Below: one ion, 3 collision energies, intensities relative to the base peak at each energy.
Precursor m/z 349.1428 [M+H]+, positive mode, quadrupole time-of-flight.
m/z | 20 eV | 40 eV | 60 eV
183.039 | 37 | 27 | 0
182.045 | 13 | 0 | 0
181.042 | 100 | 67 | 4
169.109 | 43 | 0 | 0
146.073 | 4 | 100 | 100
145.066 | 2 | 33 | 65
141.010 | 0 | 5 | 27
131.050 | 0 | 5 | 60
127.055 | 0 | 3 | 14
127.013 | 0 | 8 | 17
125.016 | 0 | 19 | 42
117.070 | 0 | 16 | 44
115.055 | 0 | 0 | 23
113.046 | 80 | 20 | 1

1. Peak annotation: 181.042 C10H10ClO+, 169.109 C7H13N4O+, 145.066 C10H9O+, 141.010 C7H6ClO+, 131.050 C9H7O+, 127.055 C10H7+, 125.016 C7H6Cl+, 117.070 C9H9+
2. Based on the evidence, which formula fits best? C17H21ClN4O2
3. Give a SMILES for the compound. CC(C)(C)n1cc(C(=O)NC2CCCOc3c(Cl)cccc32)nn1
